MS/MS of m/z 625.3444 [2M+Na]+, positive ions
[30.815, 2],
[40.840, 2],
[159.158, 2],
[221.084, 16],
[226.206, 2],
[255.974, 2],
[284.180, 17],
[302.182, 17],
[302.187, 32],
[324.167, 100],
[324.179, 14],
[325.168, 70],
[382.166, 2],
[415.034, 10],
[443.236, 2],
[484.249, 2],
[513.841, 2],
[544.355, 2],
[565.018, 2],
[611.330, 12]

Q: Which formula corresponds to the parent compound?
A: C17H23N3O2
Q: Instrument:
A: Bruker timsTOF Pro 2
Q: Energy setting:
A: stepped 20/40/60 eV
Q: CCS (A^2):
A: 231.6
